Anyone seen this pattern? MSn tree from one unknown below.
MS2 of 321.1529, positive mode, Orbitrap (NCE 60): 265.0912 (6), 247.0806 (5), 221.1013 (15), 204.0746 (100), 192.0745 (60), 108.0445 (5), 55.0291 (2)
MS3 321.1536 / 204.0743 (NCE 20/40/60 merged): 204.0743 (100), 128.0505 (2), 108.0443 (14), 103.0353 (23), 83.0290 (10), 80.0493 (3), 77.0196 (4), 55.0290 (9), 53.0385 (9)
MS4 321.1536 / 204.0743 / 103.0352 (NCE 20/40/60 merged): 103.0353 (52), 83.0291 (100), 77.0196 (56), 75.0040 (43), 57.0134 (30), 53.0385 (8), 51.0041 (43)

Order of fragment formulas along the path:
C13H20F3N4O2+, minus C5H11NO2 gives C8H9F3N3+, minus C3H4FN3 gives C5H5F2+
1. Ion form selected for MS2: [M+H]+
2. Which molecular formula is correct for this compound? C13H19F3N4O2
3. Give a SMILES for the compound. CC(C)(C)OC(=O)NCc1nnc2n1CC(C(F)(F)F)CC2
